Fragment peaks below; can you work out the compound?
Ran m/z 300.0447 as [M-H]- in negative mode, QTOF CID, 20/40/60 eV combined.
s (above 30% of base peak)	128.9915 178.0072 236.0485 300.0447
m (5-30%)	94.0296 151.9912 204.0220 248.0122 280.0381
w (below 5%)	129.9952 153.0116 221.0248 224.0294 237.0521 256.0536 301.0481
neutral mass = 301.0517
precursor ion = C13H12ClFNO4-
fragments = 280.0381 C13H11ClNO4-, 236.0485 C12H11ClNO2-, 151.9912 C7H3ClNO-, 128.9915 C6H3ClF-, 94.0296 C5H4NO-
neutral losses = FH (hydrogen fluoride) to 280.0381
formula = C13H13ClFNO4
rdbe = 7
groups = carboxylic acid; amide; methoxy; benzene ring; aryl fluoride; aryl chloride
smiles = COC1CC(NC(=O)c2cc(Cl)ccc2F)(C(=O)O)C1
